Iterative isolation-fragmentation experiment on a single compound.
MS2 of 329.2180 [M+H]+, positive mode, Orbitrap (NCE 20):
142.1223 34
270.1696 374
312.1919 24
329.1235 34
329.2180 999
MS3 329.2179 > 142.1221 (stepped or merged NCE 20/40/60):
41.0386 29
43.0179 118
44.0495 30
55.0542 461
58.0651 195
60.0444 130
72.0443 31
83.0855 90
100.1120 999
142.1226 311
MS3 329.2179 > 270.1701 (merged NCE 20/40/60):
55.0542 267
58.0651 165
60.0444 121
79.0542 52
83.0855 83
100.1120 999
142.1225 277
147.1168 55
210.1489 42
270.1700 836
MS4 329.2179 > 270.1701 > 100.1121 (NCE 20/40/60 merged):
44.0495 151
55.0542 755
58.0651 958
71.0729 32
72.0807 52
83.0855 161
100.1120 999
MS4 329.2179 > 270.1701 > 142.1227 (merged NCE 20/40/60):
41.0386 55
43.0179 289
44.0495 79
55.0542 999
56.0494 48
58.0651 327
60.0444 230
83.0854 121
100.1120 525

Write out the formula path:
C15H29N4O4+ -(C7H13N3O3)-> C8H16NO+
C15H29N4O4+ -(CH5N3)-> C14H24NO4+ -(C8H10O4)-> C6H14N+
C15H29N4O4+ -(CH5N3)-> C14H24NO4+ -(C6H8O3)-> C8H16NO+
1. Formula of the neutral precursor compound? C15H28N4O4
2. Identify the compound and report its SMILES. CCC(CC)C(NC(C)=O)C1C(N=C(N)N)CC(C(=O)O)C1O
3. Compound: Peramivir
